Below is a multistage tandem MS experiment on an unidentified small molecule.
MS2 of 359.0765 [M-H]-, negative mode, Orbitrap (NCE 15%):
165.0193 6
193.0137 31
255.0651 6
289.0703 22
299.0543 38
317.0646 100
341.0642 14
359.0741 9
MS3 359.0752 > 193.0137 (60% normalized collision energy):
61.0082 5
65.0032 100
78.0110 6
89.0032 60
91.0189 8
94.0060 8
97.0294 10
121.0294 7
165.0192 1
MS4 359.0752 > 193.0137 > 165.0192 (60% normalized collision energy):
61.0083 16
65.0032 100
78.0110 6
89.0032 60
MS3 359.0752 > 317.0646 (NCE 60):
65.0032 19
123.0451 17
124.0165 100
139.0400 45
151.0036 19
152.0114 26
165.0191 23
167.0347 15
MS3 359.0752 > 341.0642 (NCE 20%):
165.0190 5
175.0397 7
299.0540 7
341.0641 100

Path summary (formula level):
C18H15O8- -(C9H10O3)-> C9H5O5- -(CO)-> C8H5O4-
C18H15O8- -(C2H2O)-> C16H13O7-
C18H15O8- -(H2O)-> C18H13O7-
Formula: C18H16O8
Np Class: Shikimates and Phenylpropanoids > Flavonoids
Smiles: COc1cc(O)c2c(c1)OC(c1ccc(O)c(O)c1)C(OC(C)=O)C2=O
Name: 3-O-acetylpadmatin
Main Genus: Dittrichia
